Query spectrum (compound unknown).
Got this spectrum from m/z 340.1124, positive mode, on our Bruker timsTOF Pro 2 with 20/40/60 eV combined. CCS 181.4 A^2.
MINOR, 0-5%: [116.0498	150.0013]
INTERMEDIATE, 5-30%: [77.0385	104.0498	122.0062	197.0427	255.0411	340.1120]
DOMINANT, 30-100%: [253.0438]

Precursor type [M+H]+; M(neutral) = 340.1124 - 1.0073 = 339.1051 Da.
75 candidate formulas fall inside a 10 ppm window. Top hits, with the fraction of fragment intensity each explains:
C9H19FN7O2PS +2.6 ppm, 96%
C12H16F3N3O5 +2.7 ppm, 91%
C18H17N3O2S +2.9 ppm, 96%
Fragment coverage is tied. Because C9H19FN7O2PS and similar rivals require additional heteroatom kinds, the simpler C18H17N3O2S is chosen (+2.9 ppm; RDBE 12).
Assign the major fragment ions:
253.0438 C14H9N2OS+, loss of morpholine (C4H9NO)
77.0385 C6H5+, loss of C12H13N3O2S; phenyl
Substructures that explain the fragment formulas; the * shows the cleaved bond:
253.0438 *C(=O)c1cn(-c2ccccc2)nc1-c1cccs1
77.0385 *c1ccccc1
Hence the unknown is O=C(c1cn(-c2ccccc2)nc1-c1cccs1)N1CCOCC1, corresponding to C18H17N3O2S.
Isomers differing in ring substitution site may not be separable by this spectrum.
